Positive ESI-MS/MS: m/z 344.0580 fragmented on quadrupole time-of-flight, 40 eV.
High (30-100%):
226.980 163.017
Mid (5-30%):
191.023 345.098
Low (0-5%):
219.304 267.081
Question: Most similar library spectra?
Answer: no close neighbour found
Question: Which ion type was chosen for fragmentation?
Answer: [M+H]+
Question: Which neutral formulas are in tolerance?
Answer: C12H13F4NO4S (+1.7 ppm), C9H12ClF2N5O5 (+3.6 ppm), C8H13ClF2N7O2P (-5.2 ppm); 100 CHNOPSFCl formulas within 10 ppm
Question: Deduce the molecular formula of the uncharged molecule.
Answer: C12H13F4NO4S
Question: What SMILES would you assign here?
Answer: CCOC(=O)CN(C)S(=O)(=O)c1ccc(F)c(C(F)(F)F)c1
